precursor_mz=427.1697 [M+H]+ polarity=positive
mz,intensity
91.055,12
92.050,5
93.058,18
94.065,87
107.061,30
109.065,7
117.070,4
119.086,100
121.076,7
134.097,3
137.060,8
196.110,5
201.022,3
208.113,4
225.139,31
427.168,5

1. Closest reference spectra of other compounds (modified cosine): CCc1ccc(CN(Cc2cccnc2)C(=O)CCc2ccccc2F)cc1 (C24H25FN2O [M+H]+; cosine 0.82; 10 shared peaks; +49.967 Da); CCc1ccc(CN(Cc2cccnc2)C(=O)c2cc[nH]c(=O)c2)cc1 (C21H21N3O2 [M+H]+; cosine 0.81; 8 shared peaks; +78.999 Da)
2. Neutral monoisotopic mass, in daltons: 426.1613
3. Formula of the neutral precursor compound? C23H26N2O4S
4. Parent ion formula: C23H27N2O4S+
5. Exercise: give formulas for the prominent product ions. 225.139 C15H17N2+, 119.086 C9H11+, 107.061 C6H7N2+, 94.065 C6H8N+, 93.058 C6H7N+
6. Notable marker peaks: 91.055 = benzyl/tropylium
7. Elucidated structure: CCc1ccc(CN(Cc2cccnc2)S(=O)(=O)c2cc(OC)ccc2OC)cc1
8. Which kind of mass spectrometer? Bruker timsTOF Pro 2
9. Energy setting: 40 eV
10. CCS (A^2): 202.7
